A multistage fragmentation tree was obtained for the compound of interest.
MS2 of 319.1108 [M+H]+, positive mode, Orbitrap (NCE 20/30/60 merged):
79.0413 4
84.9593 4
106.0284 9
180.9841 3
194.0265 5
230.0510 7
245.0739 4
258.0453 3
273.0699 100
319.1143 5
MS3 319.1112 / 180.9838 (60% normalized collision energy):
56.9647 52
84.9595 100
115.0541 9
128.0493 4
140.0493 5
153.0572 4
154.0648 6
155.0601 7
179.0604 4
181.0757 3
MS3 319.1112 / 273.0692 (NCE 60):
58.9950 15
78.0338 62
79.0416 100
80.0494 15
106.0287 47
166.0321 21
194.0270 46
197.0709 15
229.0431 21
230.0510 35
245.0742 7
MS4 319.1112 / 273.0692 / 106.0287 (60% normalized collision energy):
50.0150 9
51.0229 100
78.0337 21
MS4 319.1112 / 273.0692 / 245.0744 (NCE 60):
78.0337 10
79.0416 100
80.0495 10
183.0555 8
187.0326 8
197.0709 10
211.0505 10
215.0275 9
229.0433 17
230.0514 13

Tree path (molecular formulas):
C16H19N2O3S+, minus C2H6O gives C14H13N2O2S+, minus C8H9NOS gives C6H4NO+
C16H19N2O3S+, minus C2H6O gives C14H13N2O2S+, minus CO gives C13H13N2OS+
1. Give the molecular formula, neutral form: C16H18N2O3S
2. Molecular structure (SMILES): CCOC(=O)c1c(NC(=O)c2cccnc2)sc(C)c1CC
3. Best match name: GNF-Pf-1575
